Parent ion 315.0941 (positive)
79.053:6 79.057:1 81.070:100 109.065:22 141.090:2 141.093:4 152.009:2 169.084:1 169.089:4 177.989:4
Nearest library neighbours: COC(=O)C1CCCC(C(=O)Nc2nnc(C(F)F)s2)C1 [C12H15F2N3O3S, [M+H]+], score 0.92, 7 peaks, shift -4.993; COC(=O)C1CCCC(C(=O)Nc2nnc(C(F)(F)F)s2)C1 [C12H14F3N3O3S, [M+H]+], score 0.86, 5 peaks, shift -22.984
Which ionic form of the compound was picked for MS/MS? [M+Na]+
Which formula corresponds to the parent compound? C12H15F3N2O3
Assigned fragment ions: 109.065 C7H9O+, 81.070 C6H9+, 79.053 C6H7+
Any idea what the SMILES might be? N(CC1CCC(C)(C)O1)C(=O)c1ncoc1C(F)(F)F
Compound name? N-[(5,5-dimethyloxolan-2-yl)methyl]-5-(trifluoromethyl)-1,3-oxazole-4-carboxamide
Which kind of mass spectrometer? Bruker timsTOF Pro 2
Which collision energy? 40 eV
CCS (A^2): 166.3
